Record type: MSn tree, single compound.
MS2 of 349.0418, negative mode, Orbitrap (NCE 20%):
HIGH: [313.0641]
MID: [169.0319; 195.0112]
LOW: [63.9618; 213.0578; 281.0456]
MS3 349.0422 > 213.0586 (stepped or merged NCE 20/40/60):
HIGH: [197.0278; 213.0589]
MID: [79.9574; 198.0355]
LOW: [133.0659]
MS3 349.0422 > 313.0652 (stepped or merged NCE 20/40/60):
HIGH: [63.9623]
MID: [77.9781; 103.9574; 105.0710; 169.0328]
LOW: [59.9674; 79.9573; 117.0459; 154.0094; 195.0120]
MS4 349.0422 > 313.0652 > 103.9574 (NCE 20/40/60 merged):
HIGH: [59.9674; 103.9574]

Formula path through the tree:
C16H14ClN2O3S- -(ClH)-> C16H13N2O3S- -(C14H13N2)-> C2O3S-
Adduct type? [M+Cl]-
Which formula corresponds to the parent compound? C16H14N2O3S
Predicted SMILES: O=S(=O)(CC(=O)Nc1ccc(C#N)cc1)Cc1ccccc1
